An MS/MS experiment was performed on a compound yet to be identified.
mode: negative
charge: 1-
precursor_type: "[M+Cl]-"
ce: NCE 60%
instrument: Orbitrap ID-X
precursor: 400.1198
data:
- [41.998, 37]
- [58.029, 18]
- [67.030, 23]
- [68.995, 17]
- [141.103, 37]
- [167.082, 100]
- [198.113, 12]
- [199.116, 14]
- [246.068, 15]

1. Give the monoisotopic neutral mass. 365.1506
2. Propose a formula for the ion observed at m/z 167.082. C8H11N2O2-
3. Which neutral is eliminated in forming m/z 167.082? C10H13Cl2NO
4. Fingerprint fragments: 41.998 = cyanate
5. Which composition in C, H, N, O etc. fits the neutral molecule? C18H24ClN3O3
6. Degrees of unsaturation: 8
7. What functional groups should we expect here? amide, benzene ring, aryl chloride
8. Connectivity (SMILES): CNC(=O)C1(NC(=O)CC(NC(C)=O)c2ccc(Cl)cc2)CCCC1
